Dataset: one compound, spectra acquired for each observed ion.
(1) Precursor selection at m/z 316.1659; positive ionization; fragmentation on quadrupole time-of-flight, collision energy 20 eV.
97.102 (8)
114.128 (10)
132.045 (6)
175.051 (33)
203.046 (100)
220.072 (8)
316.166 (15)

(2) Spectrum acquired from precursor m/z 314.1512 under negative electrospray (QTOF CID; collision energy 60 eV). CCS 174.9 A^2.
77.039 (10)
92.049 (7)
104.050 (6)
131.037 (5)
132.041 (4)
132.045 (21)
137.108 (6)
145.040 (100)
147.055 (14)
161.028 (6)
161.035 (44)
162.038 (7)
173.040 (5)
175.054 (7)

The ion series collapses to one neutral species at 315.1586 from 316.1659 as [M+H]+, 315.1585 from 314.1512 as [M-H]-.
Question: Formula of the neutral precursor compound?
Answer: C17H21N3O3
Question: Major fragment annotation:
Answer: from the [M-H]- precursor, 161.035 C8H5N2O2-, 147.055 C8H7N2O-, 145.040 C8H5N2O-, 92.049 C6H6N-, 77.039 C6H5-
Question: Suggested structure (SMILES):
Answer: CC(C)(CNC(=O)Cn1c(=O)[nH]c(=O)c2ccccc21)C1CC1
Question: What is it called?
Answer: N-(2-cyclopropyl-2-methylpropyl)-2-(2,4-dioxo-1,2,3,4-tetrahydroquinazolin-1-yl)acetamide
